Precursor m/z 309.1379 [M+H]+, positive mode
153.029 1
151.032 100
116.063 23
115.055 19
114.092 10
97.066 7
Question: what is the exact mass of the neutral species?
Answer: 308.1292
Question: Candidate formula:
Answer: C16H21ClN2O2
Question: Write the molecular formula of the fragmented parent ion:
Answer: C16H22ClN2O2+
Question: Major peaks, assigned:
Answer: 151.032 C9H8Cl+, 116.063 C9H8+, 115.055 C9H7+
Question: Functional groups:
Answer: amide; primary amine; benzene ring; aryl chloride
Question: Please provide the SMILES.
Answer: NC(C(=O)NC1CCc2cc(Cl)ccc21)C1CCOCC1
Question: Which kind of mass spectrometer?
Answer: Bruker timsTOF Pro 2
Question: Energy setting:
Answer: 40 eV
Question: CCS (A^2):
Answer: 179.8
